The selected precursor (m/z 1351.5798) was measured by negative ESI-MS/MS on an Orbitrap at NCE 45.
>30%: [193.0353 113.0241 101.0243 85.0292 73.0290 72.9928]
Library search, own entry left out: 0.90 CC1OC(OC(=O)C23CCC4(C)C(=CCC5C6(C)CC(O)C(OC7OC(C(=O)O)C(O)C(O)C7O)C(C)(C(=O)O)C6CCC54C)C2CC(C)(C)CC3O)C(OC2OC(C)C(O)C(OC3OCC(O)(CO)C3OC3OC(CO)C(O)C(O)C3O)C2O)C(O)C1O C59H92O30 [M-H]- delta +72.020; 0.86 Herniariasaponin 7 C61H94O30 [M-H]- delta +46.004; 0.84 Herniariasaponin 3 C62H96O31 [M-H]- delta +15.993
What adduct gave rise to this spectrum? [M-H]-
Formula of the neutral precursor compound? C62H96O32
Major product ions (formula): 193.0353 C6H9O7-, 113.0241 C5H5O3-, 85.0292 C4H5O2-, 73.0290 C3H5O2-, 72.9928 C2HO3-
Unsaturation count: 15
What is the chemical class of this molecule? Lipids and lipid-like molecules > Prenol lipids > Terpene glycosides
Please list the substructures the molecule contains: carboxylic acid; ester; alcohol; glycoside
Propose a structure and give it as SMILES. CC(=O)OC1C(C)OC(OC(=O)C23CCC4(C)C(=CCC5C6(C)CC(O)C(OC7OC(C(=O)O)C(O)C(O)C7O)C(C)(C(=O)O)C6CCC54C)C2CC(C)(C)CC3O)C(OC2OC(C)C(O)C(OC3OC(CO)C(O)C(O)C3O)C2O)C1OC1OC(CO)C(O)C(O)C1O
